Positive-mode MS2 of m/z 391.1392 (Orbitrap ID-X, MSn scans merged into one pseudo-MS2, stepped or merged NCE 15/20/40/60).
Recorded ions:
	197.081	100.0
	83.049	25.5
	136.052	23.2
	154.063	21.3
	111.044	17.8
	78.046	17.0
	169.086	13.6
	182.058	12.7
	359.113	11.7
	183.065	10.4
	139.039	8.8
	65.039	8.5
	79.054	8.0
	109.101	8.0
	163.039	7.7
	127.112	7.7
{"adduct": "[M+H]+", "candidate_formulas": "C20H22O8 (+1.2 ppm), C12H17F3N10S (+2.2 ppm), C12H25F2N4O4PS (+4.4 ppm), C15H31ClO5S2 (+4.6 ppm); 71 CHNOPSFCl formulas within 5 ppm", "formula": "C20H22O8", "rdbe": "10", "class": "Isoflavonoids / Isoflavanquinones", "np_class": "Shikimates and Phenylpropanoids / Lignans / Dibenzocyclooctadienes lignans", "groups": "ketone, methoxy, benzene ring", "name": "Abruquinone b", "smiles": "c1(OC)cc2c(c(OC)c1OC)OCC(C1=CC(=O)C(OC)=C(OC)C1=O)C2", "main_family": "Fabaceae"}
